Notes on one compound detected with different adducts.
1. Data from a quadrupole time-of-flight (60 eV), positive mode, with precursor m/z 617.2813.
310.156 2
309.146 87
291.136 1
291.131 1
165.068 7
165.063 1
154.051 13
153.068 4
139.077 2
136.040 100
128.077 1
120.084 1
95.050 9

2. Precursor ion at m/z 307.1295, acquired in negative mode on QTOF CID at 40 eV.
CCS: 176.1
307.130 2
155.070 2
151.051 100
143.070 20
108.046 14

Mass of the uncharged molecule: 308.1370 from 617.2813 as [2M+H]+, 308.1368 from 307.1295 as [M-H]-.
MolecularFormula:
C15H20N2O5
Top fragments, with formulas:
from the [M-H]- precursor, 151.051 C7H7N2O2-; 143.070 C7H11O3-; 108.046 C6H6NO-
Putative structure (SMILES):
Cn1cc(C(=O)NCC(C(=O)O)C2CCOCC2)ccc1=O
